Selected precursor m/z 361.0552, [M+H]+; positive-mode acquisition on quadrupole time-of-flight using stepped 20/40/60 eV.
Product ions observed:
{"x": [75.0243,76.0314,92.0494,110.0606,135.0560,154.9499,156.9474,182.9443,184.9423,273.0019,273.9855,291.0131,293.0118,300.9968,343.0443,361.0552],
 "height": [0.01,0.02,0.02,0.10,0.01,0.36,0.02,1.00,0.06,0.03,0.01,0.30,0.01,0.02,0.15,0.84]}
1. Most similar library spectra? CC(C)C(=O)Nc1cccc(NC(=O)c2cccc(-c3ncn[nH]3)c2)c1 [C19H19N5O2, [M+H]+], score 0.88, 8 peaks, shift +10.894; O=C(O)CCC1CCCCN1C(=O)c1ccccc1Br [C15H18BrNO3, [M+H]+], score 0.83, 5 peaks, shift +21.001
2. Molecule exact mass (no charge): 360.0473
3. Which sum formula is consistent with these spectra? C17H17BrN2O2
4. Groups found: amide, benzene ring, aryl bromide
5. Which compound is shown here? 2-bromo-N-[3-(2-methylpropanamido)phenyl]benzamide
6. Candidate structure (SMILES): CC(C)C(=O)Nc1cccc(NC(=O)c2ccccc2Br)c1
